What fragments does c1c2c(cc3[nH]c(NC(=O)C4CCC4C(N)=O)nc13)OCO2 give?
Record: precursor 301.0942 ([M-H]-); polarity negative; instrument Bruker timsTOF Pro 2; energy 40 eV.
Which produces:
96.0082 53 <C4H2NO2->
120.0565 22 <C6H6N3->
121.0399 29 <C6H5N2O->
124.0399 93 <C6H6NO2->
132.0323 135
132.0565 27 <C7H6N3->
146.0357 54 <C7H4N3O->
147.0437 533
148.0518 999 <C7H6N3O->
174.0310 95 <C8H4N3O2->
176.0464 246 <C8H6N3O2->
